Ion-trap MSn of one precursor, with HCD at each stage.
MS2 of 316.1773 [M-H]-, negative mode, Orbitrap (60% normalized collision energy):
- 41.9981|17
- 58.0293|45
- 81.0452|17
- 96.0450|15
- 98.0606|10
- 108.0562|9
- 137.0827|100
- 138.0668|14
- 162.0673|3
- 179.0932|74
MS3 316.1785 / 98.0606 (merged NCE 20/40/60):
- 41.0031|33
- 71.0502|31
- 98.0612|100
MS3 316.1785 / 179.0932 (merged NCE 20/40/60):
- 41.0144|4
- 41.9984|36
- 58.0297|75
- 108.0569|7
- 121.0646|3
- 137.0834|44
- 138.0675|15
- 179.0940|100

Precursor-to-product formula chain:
C16H22N5O2-, minus C11H14N4O gives C5H8NO-
C16H22N5O2-, minus C8H11NO gives C8H11N4O-
1. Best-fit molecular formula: C16H23N5O2
2. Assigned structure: N1C(=O)CCCC1CC(=O)NCc1nnc(C2CC2)n1C1CC1
